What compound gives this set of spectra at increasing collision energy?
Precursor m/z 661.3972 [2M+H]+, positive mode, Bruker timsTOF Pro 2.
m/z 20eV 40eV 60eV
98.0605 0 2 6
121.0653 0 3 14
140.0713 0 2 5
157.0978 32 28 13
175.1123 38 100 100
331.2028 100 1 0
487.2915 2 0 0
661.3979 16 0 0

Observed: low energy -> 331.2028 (C19H27N2O3+) base peak; high energy -> 175.1123 (C12H15O+) base peak.
Formula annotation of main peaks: 331.2028 C19H27N2O3+, 175.1123 C12H15O+, 157.0978 C7H13N2O2+, 121.0653 C8H9O+. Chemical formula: C19H26N2O3. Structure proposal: COc1ccc(C2(NC(=O)CC3CCCC(=O)N3)CCCC2)cc1.
